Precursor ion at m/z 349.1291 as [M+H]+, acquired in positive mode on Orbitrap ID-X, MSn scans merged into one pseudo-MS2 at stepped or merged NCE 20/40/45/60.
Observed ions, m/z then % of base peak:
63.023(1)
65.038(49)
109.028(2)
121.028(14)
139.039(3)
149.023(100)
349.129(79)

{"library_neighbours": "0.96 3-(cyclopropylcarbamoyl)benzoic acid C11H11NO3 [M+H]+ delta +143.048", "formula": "C19H16N4O3", "fragments": "149.023 C8H5O3+; 121.028 C7H5O2+; 65.038 C5H5+", "groups": "amide, benzene ring", "smiles": "O1COc2cc(C(=O)N3CCn4c(nnc4-c4ccccc4)C3)ccc21"}
